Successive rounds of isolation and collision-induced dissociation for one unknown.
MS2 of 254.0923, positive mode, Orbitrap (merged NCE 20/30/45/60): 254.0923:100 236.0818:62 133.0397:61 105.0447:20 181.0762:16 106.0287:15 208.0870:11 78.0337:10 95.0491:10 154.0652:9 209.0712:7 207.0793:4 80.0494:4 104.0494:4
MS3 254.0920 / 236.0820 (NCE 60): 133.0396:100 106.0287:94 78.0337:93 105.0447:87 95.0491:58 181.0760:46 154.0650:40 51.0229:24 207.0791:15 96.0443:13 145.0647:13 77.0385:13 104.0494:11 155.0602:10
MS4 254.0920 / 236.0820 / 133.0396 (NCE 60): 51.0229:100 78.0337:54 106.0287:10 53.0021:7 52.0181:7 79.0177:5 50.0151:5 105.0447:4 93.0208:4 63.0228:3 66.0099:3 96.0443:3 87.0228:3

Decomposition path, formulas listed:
C14H12N3O2+, minus H2O gives C14H10N3O+
adduct	[M+H]+
formula	C14H11N3O2
smiles	OC(=O)c1c[nH]cc1-c1cnn(-c2ccccc2)c1
